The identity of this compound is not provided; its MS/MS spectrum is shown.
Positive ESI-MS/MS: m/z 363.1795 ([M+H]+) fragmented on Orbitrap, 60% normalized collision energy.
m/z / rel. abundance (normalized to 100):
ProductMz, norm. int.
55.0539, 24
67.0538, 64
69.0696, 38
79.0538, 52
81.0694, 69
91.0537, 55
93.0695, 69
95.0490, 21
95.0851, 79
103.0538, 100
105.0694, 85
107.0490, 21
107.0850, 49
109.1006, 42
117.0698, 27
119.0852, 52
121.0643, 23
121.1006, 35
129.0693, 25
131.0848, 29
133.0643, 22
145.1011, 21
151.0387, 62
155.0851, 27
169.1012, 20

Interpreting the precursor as [M+H]+ gives M = 363.1795 - 1.0073, i.e. 362.1722 Da.
Candidates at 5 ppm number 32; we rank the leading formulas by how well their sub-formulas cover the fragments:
C20H26O6 -2.0 ppm, 100%
C18H28F2O3S -1.4 ppm, 95%
C18H25F3O4 +4.8 ppm, 95%
Best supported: C20H26O6, mass error -2.0 ppm, RDBE 8.
Major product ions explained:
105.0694 C8H9+, loss of C12H18O6
103.0538 C8H7+, loss of C12H20O6
95.0851 C7H11+, loss of C13H16O6
93.0695 C7H9+, loss of C13H18O6
81.0694 C6H9+, loss of C14H18O6
Identification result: Enmein, 13-deoxy-19-hydroxy-, (19R)- (C20H26O6) with SMILES C123COC(O)C1C(C)(C)CCC2OC(=O)C12C(=O)C(=C)C(CCC13)C2O.
